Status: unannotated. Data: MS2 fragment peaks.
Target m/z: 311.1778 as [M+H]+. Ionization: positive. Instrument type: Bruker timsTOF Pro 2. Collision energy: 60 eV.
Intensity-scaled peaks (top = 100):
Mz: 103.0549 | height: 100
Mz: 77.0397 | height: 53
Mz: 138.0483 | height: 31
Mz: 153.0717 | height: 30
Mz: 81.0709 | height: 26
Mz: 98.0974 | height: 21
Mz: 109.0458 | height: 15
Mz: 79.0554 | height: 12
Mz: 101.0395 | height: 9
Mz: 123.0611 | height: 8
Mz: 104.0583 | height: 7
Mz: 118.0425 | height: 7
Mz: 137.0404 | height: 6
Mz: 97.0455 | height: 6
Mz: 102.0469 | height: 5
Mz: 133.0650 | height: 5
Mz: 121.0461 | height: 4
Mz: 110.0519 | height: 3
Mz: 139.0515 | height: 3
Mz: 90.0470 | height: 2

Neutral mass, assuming [M+H]+: 311.1778 - 1.0073 = 310.1705 Da.
Of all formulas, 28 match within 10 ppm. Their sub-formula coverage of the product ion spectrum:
C16H23FN2O3 +4.0 ppm, 92%
C19H22N2O2 +7.7 ppm, 90%
C21H23FO -8.9 ppm, 91%
On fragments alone C16H23FN2O3 and C21H23FO are a draw. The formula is C16H23FN2O3 (+4.0 ppm, RDBE 6).
Interpretation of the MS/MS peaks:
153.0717 C9H10FO+, loss of C7H14N2O2
138.0483 C8H7FO+, loss of C8H17N2O2
137.0404 C8H6FO+, loss of C8H18N2O2
123.0611 C8H8F+, loss of C8H16N2O3
109.0458 C7H6F+, loss of C9H18N2O3; fluorobenzyl
102.0469 C8H6+, loss of C8H18FN2O3
98.0974 C6H12N+, loss of C10H12FNO3
97.0455 C6H6F+, loss of C10H18N2O3
81.0709 C6H9+, loss of C10H15FN2O3
Pretty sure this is 3-[1-(2-fluoro-6-methoxyphenyl)ethyl]-1-(2-hydroxycyclohexyl)urea, C16H23FN2O3, SMILES COc1cccc(F)c1C(C)NC(=O)NC1CCCCC1O.
